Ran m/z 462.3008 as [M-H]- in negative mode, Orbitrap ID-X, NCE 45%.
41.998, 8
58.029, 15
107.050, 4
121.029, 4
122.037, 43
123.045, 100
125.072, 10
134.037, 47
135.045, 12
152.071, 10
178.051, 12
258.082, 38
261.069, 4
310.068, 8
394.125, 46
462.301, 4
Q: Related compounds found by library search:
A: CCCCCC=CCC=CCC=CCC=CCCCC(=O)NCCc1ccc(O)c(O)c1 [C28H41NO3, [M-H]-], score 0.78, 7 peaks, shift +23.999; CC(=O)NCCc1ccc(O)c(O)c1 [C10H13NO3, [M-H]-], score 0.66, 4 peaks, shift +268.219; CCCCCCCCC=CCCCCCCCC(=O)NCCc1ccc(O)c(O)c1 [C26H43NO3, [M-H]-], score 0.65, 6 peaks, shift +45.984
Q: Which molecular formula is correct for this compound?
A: C30H41NO3
Q: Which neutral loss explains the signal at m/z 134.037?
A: C22H34NO
Q: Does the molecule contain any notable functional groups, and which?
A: amide; phenol; benzene ring
Q: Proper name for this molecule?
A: dopamine-C22:6
Q: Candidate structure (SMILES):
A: C(=CCC=CCC)CC=CCC=CCC=CCC=CCCC(=O)NCCc1ccc(O)c(O)c1
